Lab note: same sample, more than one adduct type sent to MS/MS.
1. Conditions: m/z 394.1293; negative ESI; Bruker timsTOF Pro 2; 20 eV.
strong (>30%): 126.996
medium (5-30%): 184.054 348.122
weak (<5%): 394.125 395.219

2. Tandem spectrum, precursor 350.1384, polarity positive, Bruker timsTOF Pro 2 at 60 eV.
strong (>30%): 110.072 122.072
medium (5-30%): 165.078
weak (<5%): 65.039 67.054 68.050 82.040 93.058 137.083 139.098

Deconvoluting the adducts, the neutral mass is 349.1311 from 394.1293 as [M+HCOO]-, 349.1311 from 350.1384 as [M+H]+.
Molecular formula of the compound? C16H20ClN5O2. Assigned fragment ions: from the [M+HCOO]- precursor, 348.122 C16H19ClN5O2-; 184.054 C9H11ClNO-; 126.996 C6H4ClO-. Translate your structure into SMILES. CC(CNC(=O)NCc1nnc2n1CCC2)Oc1cccc(Cl)c1.
